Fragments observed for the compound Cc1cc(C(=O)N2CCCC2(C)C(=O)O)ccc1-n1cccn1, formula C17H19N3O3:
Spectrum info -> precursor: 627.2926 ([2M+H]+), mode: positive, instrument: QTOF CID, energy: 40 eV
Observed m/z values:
314.1506 (49%)
268.1454 (6%)
185.0715 (100%)
84.0811 (7%)
